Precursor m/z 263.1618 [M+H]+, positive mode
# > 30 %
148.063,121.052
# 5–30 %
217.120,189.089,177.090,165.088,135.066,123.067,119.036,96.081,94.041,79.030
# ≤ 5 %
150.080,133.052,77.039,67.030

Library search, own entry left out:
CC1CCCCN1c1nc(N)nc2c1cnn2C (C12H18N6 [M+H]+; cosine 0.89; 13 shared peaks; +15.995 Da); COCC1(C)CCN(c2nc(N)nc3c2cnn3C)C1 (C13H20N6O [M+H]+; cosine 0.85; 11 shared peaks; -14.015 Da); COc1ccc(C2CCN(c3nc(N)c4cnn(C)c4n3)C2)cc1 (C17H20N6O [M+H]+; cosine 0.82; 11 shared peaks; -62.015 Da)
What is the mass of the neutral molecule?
262.1542
Formula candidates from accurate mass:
C14H21F3O (+0.3 ppm), C12H18N6O (+1.2 ppm), C17H20F2 (+4.6 ppm), C11H23ClN4O (-5.8 ppm); 12 CHNOPSFCl formulas within 10 ppm
Which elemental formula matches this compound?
C12H18N6O
Main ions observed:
217.120 C10H13N6+, 189.089 C8H9N6+, 177.090 C7H9N6+, 165.088 C6H9N6+, 148.063 C6H6N5+, 135.066 C6H7N4+, 119.036 C5H3N4+, 96.081 C6H10N+
What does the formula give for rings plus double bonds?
7
Enter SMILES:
CC1CCN(c2nc(N)nc3c2cnn3C)C1CO
Identify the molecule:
(1-{6-amino-1-methyl-1H-pyrazolo[3,4-d]pyrimidin-4-yl}-3-methylpyrrolidin-2-yl)methanol
Instrument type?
Bruker timsTOF Pro 2
Energy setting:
60 eV
Collision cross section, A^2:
158.9
